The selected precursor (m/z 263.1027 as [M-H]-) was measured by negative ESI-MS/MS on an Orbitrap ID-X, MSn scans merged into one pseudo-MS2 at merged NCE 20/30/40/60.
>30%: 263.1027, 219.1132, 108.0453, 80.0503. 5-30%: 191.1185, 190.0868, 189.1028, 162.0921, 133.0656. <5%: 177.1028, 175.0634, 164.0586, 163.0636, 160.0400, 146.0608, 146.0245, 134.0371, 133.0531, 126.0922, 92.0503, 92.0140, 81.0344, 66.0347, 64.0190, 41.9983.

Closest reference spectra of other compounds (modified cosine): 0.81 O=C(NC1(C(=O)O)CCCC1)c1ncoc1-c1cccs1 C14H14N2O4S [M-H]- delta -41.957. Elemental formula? C13H16N2O4. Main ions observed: 219.1132 C12H15N2O2-, 191.1185 C11H15N2O-, 189.1028 C11H13N2O-, 108.0453 C6H6NO-, 80.0503 C5H6N-. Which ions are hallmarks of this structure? 41.9983 = cyanate. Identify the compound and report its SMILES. Cn1ccc(C(=O)N2CCC(C(=O)O)CC2)cc1=O.
